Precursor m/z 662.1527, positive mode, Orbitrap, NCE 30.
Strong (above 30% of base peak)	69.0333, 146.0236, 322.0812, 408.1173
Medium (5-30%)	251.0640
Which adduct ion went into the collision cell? [M+H]+. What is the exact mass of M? 661.1452. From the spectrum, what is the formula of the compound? C32H23ClF3N7O4. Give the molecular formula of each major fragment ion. 69.0333 C4H5O+. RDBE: 23. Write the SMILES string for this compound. O=C(Nc1cccc(-c2nc(-c3ccc(NC(=O)c4cccnc4)cc3Cl)no2)c1)Nc1ccc(NC(=O)C2CC2)c(C(F)(F)F)c1. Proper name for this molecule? EGFR-IN-8.
